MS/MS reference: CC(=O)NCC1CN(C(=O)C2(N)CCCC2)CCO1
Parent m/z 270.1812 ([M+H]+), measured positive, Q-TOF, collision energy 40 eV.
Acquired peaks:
84.0812 999 C5H10N+
95.0495 46 C6H7O+
100.0762 366 C5H10NO+
117.1029 103 C5H13N2O+
159.1133 161 C7H15N2O2+
